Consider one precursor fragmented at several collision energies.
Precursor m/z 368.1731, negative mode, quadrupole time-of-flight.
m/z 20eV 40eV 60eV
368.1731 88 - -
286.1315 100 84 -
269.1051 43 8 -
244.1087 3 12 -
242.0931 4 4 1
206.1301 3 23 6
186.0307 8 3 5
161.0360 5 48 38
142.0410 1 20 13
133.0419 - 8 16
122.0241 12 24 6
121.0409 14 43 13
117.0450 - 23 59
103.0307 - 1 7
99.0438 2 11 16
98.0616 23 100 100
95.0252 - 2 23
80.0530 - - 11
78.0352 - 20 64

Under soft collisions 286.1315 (C14H16N5O2-) leads; under hard collisions 98.0616 (C5H8NO-) leads.
1. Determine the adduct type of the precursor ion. [M-H]-
2. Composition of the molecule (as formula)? C19H23N5O3
3. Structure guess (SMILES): O=C(NCC(=O)N1CCCCC1c1nnc(C2CCC2)o1)c1cccnc1
4. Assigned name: N-{2-[2-(5-cyclobutyl-1,3,4-oxadiazol-2-yl)piperidin-1-yl]-2-oxoethyl}pyridine-3-carboxamide
